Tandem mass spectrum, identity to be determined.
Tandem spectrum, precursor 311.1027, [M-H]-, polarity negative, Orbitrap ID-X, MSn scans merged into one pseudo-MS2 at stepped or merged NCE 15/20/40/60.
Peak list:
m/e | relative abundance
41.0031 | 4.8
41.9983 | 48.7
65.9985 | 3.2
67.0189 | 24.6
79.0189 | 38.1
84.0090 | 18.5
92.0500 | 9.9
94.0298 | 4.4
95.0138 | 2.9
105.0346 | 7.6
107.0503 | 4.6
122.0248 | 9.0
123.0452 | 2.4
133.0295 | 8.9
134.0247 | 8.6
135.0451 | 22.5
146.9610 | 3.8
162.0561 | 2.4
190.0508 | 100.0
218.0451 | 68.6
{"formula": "C17H16N2O4", "smiles": "O=C(NCC(O)c1ccc(-c2ccco2)o1)Nc1ccccc1"}
